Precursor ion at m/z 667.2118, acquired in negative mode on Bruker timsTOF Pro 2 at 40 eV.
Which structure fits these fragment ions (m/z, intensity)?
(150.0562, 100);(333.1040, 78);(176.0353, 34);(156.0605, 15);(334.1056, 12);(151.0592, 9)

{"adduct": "[2M-H]-", "formula": "C15H18N4O3S", "groups": "carboxylic acid, urea, benzene ring", "smiles": "CC(C)(C)c1nnc(NC(=O)NCc2cccc(C(=O)O)c2)s1"}
